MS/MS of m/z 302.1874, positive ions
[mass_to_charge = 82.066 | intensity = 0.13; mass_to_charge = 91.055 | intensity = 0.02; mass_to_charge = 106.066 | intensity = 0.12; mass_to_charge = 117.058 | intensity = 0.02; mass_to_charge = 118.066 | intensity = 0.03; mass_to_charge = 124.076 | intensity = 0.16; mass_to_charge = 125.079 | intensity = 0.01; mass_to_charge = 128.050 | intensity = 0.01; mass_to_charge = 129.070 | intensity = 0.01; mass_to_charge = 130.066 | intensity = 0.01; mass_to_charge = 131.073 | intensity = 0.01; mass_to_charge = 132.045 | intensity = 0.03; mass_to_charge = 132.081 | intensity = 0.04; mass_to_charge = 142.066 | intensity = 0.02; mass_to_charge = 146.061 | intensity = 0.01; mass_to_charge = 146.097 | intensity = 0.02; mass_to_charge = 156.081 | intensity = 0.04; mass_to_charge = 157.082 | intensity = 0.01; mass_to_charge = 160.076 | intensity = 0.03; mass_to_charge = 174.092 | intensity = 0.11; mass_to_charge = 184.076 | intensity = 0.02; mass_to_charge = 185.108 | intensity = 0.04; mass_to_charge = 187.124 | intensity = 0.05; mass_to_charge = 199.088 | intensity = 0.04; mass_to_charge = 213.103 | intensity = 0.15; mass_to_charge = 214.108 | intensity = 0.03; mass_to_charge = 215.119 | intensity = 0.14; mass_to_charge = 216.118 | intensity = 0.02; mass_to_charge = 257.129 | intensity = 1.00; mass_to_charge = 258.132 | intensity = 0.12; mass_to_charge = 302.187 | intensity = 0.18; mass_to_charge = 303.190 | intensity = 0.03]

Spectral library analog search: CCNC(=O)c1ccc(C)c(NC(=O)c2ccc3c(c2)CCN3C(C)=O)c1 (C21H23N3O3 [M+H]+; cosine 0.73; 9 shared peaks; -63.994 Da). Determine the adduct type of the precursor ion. [M+H]+. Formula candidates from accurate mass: C15H28NO3P (-1.8 ppm), C9H25ClFN7O (+2.7 ppm), C8H25FN7O2P (+3.3 ppm), C17H23N3O2 (+3.6 ppm), C14H27ClF3N (+5.7 ppm); 17 CHNOPSFCl formulas within 10 ppm. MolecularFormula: C17H23N3O2. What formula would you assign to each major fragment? 257.129 C15H17N2O2+; 215.119 C13H15N2O+; 213.103 C13H13N2O+; 124.076 C7H10NO+; 82.066 C5H8N+. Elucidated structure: CCNCc1ccccc1NC(=O)C(C)c1c(C)noc1C. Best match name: 2-(3,5-dimethyl-1,2-oxazol-4-yl)-N-{2-[(ethylamino)methyl]phenyl}propanamide. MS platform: Bruker timsTOF Pro 2. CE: stepped 20/40/60 eV.
